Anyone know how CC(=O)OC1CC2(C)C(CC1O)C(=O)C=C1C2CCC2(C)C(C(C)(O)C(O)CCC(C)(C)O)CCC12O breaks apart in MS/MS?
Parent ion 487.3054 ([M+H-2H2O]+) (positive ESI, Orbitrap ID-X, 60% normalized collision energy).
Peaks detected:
strong (>30%): 69.0695 81.0694 123.0800 145.1010 173.0958
